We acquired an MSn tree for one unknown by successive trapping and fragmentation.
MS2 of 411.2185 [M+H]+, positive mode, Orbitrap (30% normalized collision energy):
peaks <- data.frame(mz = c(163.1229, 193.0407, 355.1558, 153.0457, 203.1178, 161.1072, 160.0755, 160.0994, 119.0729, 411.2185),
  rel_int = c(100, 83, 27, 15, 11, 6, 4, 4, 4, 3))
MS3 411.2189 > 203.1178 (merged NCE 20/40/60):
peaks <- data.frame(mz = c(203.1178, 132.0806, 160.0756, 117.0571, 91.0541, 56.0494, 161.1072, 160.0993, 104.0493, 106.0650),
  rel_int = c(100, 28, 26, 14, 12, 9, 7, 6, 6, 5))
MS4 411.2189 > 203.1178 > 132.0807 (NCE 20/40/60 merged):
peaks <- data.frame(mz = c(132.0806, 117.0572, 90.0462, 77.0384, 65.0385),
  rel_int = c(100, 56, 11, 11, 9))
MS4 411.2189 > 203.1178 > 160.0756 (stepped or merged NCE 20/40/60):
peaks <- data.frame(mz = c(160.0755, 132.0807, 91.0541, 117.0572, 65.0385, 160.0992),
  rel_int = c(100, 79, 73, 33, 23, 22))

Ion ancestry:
C23H28FN4O2+ -(C11H13FN2O)-> C12H15N2O+ -(C3H5NO)-> C9H10N+
C23H28FN4O2+ -(C11H13FN2O)-> C12H15N2O+ -(C2H5N)-> C10H10NO+
1. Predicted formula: C23H27FN4O2
2. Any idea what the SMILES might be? CC(C)(C)n1c(=O)c2ccc(F)cc2n1CC(=O)N1CCN(c2ccccc2)CC1
3. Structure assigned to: 2-TERT-BUTYL-6-FLUORO-1-[2-OXO-2-(4-PHENYLPIPERAZIN-1-YL)ETHYL]-2,3-DIHYDRO-1H-INDAZOL-3-ONE
